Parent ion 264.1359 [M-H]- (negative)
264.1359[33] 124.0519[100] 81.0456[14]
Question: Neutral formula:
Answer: C13H19N3O3
Question: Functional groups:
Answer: amide, pyrimidine
Question: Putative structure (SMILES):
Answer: Cc1cc(NC(=O)CCC2CCC(C)O2)nc(=O)[nH]1
Question: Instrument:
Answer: Bruker timsTOF Pro 2
Question: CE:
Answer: stepped 20/40/60 eV
Question: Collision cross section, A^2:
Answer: 169.3
